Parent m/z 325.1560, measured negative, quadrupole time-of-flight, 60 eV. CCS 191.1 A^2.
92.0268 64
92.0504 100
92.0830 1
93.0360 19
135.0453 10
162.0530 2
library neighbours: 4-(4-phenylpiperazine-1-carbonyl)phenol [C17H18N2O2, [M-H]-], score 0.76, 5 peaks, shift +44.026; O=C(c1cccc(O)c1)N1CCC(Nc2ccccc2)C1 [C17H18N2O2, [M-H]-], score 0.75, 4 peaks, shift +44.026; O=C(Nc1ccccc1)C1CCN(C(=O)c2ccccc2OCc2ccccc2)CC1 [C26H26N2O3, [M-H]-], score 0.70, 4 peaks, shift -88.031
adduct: [M-H]-
formula: C19H22N2O3
precursor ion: C19H21N2O3-
groups: amide; benzene ring
name: 4-(carbamoylmethoxy)-N-(4-phenylbutan-2-yl)benzamide
smiles: c1cc(OCC(N)=O)ccc1C(=O)NC(C)CCc1ccccc1
